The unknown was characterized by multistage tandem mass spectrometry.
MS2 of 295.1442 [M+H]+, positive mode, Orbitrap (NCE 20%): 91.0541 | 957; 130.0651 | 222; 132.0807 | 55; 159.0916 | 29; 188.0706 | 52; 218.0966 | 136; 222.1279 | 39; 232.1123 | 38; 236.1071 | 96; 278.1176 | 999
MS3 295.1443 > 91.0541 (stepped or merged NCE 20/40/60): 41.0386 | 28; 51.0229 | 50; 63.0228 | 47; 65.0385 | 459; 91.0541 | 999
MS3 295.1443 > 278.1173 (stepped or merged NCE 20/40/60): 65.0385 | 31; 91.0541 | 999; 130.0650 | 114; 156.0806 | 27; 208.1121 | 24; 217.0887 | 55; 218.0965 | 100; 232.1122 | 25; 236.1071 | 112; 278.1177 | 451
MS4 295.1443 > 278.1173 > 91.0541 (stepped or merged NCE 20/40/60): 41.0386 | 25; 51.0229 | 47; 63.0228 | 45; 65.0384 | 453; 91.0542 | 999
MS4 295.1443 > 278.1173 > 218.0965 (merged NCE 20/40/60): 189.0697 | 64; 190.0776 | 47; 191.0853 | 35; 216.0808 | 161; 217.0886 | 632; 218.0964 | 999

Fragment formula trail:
C18H19N2O2+ -(C11H12N2O2)-> C7H7+
C18H19N2O2+ -(H3N)-> C18H16NO2+ -(C11H9NO2)-> C7H7+
C18H19N2O2+ -(H3N)-> C18H16NO2+ -(C2H4O2)-> C16H12N+
Q: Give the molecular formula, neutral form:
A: C18H18N2O2
Q: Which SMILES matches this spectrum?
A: NC(Cc1c[nH]c2ccccc12)C(=O)OCc1ccccc1
Q: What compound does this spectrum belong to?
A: L-Tryptophan benzyl ester
